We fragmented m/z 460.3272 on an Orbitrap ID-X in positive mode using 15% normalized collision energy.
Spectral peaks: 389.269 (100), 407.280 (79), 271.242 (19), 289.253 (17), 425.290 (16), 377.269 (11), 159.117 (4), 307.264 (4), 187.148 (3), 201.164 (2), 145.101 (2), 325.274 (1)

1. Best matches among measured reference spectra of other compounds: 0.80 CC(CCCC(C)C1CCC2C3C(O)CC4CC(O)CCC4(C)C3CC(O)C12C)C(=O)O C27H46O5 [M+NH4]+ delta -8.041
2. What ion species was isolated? [M+NH4]+
3. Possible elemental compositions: C21H42F3N2O2P (-0.5 ppm), C24H42O7 (+0.7 ppm), C25H38N4O3 (-2.3 ppm), C16H40FN8O3P (-2.5 ppm), C18H43N4O6P (+3.1 ppm); 32 CHNOPSFCl formulas within 5 ppm
4. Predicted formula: C24H42O7
5. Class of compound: Diterpenoids
6. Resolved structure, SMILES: O=C(CCC(=O)O)OCCC(C)CCC1(C)C(C)CCC2(C)C1CC(O)C(O)C2(C)O
